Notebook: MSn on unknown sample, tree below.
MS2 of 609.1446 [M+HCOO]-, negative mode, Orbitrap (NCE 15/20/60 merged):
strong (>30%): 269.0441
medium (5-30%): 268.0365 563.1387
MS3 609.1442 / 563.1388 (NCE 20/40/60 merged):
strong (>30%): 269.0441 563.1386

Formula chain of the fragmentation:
C27H29O16-, minus CH2O2 gives C26H27O14-
{"formula": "C26H28O14", "class": "Phenylpropanoids and polyketides > Flavonoids > Flavonoid glycosides", "smiles": "O=c1cc(-c2ccc(O)cc2)oc2cc(OC3OC(CO)C(O)C(O)C3OC3OCC(O)(CO)C3O)cc(O)c12", "name": "apiin", "reported_from": "Petroselinum crispum, Linum salsoloides, among others"}
